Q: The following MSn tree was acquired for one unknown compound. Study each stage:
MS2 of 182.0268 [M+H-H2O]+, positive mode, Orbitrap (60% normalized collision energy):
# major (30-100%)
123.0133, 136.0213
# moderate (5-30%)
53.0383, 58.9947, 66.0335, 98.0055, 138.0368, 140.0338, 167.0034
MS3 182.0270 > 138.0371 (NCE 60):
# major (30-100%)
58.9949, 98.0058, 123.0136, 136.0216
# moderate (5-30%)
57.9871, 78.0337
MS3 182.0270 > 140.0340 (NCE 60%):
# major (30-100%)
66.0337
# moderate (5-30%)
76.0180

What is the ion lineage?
C8H8NO2S+ -(CO2)-> C7H8NS+
{"formula": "C8H9NO3S", "smiles": "O=C(O)c1cnc(C2CCCO2)s1"}
